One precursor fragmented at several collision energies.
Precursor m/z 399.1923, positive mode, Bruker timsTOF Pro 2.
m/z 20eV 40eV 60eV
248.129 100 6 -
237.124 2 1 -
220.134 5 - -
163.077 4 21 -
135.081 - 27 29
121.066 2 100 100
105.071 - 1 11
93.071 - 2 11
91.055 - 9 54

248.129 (C14H18NO3+) is most intense at low collision energy but is overtaken by 121.066 (C8H9O+) at high collision energy.
{"adduct": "[M+H]+", "fragments": "248.129 C14H18NO3+; 163.077 C10H11O2+; 135.081 C9H11O+; 121.066 C8H9O+; 105.071 C8H9+; 93.071 C7H9+; 91.055 C7H7+", "formula": "C22H26N2O5", "smiles": "c1(OC)ccccc1CCC(=O)N(CC)CC(=O)Nc1ccc2c(c1)OCCO2"}
